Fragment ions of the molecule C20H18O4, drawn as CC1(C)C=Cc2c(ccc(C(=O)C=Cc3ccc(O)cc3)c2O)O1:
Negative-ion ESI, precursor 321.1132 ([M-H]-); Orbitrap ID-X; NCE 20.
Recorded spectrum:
tall (above 30% of base peak): 321.1121 [C20H17O4-]
medium (5-30%): 119.0496 [C8H7O-], 201.0548 [C12H9O3-]
